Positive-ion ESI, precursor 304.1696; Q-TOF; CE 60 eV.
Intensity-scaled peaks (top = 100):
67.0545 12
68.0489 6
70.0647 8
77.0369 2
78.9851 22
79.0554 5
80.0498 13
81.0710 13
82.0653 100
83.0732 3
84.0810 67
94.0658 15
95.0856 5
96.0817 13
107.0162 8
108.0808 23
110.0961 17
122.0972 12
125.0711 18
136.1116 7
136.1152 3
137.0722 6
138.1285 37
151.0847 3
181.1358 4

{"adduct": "[M+H]+", "formula": "C13H25N3O3S", "smiles": "C=C(C)CN1CCC(NC(=O)NCCS(C)(=O)=O)CC1"}
